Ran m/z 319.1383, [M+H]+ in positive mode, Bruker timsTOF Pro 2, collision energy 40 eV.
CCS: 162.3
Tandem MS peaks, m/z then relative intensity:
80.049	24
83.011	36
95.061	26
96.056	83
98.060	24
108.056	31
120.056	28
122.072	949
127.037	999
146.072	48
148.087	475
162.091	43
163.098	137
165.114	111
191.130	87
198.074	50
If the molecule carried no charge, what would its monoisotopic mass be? 318.1304
Ion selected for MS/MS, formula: C13H18F3N4O2+
What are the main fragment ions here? 198.074 C7H11F3NO2+, 165.114 C8H13N4+, 148.087 C8H10N3+, 127.037 C4H6F3O+, 108.056 C5H6N3+, 96.056 C4H6N3+, 83.011 C2H2F3+
Identify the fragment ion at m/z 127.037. C4H6F3O+
Q: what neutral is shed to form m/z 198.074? C6H7N3
Formula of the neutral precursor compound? C13H17F3N4O2
Q: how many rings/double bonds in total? 6
Functional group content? amide; aniline nitrogen; piperazine; pyrimidine; trifluoromethyl
Can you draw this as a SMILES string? CC(OCC(F)(F)F)C(=O)N1CCN(c2ncccn2)CC1
